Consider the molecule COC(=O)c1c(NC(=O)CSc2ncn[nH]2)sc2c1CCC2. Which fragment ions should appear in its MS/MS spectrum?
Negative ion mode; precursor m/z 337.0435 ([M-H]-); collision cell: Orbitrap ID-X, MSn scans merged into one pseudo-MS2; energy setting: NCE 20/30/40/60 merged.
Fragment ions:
{41.0144, 3}
{50.0035, 21}
{56.9804, 23} "C2HS-"
{57.9756, 62} "CNS-"
{58.9960, 4} "C2H3S-"
{66.0098, 3} "C2N3-"
{68.0254, 4} "C2H2N3-"
{70.9835, 10} "C2HNS-"
{84.9866, 6} "C2HN2S-"
{90.0349, 3}
{98.9898, 22} "C2HN3S-"
{107.9914, 15} "C5H2NS-"
{111.9975, 84} "C3H2N3S-"
{112.9815, 8}
{134.0070, 3} "C7H4NS-"
{136.0225, 25} "C7H6NS-"
{139.9920, 82} "C4H2N3OS-"
{164.0173, 100} "C8H6NOS-"
{196.0428, 5}
{337.0425, 4} "C13H13N4O3S2-"
